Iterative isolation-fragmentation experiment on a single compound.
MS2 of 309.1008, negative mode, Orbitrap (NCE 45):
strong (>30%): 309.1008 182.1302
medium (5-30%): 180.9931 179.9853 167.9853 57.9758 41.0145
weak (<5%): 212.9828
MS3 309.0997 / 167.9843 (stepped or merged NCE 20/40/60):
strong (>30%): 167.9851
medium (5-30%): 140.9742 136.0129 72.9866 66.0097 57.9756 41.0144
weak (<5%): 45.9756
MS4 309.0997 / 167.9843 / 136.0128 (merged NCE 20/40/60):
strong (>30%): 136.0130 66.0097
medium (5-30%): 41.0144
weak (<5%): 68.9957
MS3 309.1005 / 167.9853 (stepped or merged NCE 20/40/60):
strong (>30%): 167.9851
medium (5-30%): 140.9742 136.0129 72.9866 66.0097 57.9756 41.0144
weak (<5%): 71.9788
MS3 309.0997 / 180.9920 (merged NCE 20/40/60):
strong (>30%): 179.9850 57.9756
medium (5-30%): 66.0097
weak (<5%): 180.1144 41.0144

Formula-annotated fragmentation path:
C11H16F3N4OS-, minus C8H15NO gives C3HF3N3S-, minus S gives C3HF3N3-
- Ionized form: [M-H]-
- Neutral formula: C11H17F3N4OS
- Can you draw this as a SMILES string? CC1(C)CN(CCNc2nc(C(F)(F)F)ns2)CCO1
